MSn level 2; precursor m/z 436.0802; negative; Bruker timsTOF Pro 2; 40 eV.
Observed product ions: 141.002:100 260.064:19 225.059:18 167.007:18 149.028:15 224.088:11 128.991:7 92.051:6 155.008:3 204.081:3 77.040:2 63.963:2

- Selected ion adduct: [M-H]-
- Best-fit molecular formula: C21H21ClFNO4S
- Output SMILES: O=C(NC1CC1c1ccc(Cl)c(F)c1)C1(S(=O)(=O)c2ccccc2)CCOCC1
